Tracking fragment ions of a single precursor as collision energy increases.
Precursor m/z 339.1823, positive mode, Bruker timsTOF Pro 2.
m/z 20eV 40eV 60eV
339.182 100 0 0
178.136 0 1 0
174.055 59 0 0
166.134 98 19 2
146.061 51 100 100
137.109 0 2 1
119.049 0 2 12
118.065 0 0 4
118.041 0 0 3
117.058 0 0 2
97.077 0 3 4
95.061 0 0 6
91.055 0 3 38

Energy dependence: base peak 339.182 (C19H23N4O2+) at low CE -> 146.061 (C9H8NO+) at high CE.
{"adduct": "[M+H]+", "fragments": "174.055 C10H8NO2+, 166.134 C9H16N3+, 146.061 C9H8NO+, 119.049 C8H7O+, 91.055 C7H7+", "formula": "C19H22N4O2", "smiles": "Cc1cc(C2CCCN(C(=O)CN3Cc4ccccc4C3=O)C2)n[nH]1"}
